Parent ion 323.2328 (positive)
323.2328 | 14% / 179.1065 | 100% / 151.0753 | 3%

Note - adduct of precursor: [M+H]+
Formulas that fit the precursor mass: C16H32F2N2S (+0.3 ppm), C18H30N2O3 (-0.4 ppm), C15H31FN2O4 (-3.9 ppm); 7 CHNOPSFCl formulas within 5 ppm
Anyone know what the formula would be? C18H30N2O3
Write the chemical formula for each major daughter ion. 179.1065 C11H15O2+
double_bond_equivalents: 5
Output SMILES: O(CC)c1ccc(CNCCCN2CCOCC2)cc1OCC
Instrument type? Orbitrap ID-X
CE: 15% (normalized)
